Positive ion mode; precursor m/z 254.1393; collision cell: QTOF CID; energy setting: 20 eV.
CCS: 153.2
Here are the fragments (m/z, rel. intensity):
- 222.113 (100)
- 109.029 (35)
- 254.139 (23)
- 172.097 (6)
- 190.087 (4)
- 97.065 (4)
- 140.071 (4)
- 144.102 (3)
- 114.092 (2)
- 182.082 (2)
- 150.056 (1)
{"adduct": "[M+H]+", "formula": "C13H19NO4", "smiles": "COCC1CC(OC)CN1C(=O)c1occc1C"}
